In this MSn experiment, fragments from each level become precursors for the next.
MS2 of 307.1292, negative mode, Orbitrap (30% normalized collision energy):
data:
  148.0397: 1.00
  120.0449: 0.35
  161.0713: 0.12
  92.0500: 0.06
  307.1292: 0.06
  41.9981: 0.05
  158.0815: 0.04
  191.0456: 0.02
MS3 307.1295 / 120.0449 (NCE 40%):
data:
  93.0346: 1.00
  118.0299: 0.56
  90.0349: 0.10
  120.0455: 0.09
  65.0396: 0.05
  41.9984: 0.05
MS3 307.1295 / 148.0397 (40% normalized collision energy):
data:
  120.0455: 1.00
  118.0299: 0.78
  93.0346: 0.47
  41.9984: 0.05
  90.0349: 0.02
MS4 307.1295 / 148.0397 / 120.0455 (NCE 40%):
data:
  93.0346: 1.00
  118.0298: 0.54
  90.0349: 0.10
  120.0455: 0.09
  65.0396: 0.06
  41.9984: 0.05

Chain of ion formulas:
C15H19N2O5-, minus C8H13NO4 gives C7H6NO-
C15H19N2O5-, minus C7H13NO3 gives C8H6NO2-, minus CO gives C7H6NO-
Question: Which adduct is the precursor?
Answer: [M-H]-
Question: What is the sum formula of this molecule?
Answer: C15H20N2O5
Question: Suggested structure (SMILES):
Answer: N(CC(C)(O)CCOC)C(=O)Cn1c(=O)oc2ccccc21
